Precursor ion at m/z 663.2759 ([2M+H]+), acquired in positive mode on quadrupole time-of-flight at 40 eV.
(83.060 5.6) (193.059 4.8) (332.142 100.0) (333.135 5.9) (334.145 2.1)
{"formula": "C17H18FN3O3", "fragments": "193.059 C9H9N2O3+; 83.060 C4H7N2+", "name": "1-[2-(2-fluorophenyl)ethyl]-2-(1-methyl-1H-imidazol-2-yl)-5-oxopyrrolidine-3-carboxylic acid", "smiles": "Cn1ccnc1C1C(C(=O)O)CC(=O)N1CCc1ccccc1F"}
